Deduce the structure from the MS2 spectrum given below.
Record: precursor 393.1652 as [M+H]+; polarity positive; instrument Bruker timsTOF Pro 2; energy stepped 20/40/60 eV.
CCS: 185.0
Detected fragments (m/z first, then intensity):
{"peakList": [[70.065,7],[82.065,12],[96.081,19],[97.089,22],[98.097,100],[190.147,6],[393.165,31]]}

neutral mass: 392.1570
fragments: 98.097 C6H12N+; 97.089 C6H11N+; 96.081 C6H10N+; 82.065 C5H8N+; 70.065 C4H8N+
formula: C20H25FN2O3S
smiles: c1(C)c(S(=O)(=O)N(c2ccccc2)C2CCN(C)CC2)ccc(OC)c1F
